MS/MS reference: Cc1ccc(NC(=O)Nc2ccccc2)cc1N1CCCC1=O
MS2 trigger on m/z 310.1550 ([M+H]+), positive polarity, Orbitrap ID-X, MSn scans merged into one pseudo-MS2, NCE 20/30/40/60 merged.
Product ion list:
217.0971 100
94.0649 38
69.0334 19
51.0229 18
77.0384 17
161.0709 14
310.1550 12
41.0386 10
95.0490 9
132.0443 7
133.0759 5
147.0552 4
149.0709 3
106.0650 3
104.0494 2
148.0630 2
